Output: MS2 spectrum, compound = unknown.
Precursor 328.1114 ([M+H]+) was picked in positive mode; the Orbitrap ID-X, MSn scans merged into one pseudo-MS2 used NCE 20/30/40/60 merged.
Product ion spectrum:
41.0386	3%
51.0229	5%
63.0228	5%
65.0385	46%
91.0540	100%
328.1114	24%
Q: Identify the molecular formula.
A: C17H17N3O2S
Q: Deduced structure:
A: n1[nH]c(=S)n(Cc2ccccc2)c1-c1ccc(OC)c(OC)c1
